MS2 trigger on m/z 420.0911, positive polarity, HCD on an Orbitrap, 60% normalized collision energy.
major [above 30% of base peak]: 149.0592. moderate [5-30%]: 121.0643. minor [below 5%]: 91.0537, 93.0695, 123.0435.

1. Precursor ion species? [M+H]+
2. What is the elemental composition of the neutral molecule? C19H22BrN3O3
3. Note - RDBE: 10
4. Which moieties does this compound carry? tertiary amine, benzene ring, piperidine, pyrimidine, aryl bromide
5. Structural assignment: N1(Cc2ccc3c(c2)OCCO3)CCCC(COc2ncc(Br)cn2)C1
